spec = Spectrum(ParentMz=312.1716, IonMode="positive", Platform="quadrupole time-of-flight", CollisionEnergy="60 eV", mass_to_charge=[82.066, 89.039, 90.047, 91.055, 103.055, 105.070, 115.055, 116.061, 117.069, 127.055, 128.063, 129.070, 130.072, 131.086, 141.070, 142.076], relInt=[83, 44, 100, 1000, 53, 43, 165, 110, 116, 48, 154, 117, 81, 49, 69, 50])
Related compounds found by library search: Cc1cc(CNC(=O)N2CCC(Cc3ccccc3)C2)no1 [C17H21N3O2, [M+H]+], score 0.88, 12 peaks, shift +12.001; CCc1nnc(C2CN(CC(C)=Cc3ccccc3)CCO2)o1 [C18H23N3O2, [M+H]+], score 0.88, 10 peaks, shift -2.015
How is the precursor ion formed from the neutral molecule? [M+H]+
Write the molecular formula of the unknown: C18H21N3O2
Suggested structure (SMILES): c1cc(C(=O)N2CCOCC2C2CC2)ccc1Cn1ccnc1
Which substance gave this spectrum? 3-cyclopropyl-4-{4-[(1H-imidazol-1-yl)methyl]benzoyl}morpholine
